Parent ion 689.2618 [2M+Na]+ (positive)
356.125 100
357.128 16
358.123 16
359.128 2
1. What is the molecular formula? C16H20ClN5O
2. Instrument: Bruker timsTOF Pro 2
3. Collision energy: stepped 20/40/60 eV
4. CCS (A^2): 248.8
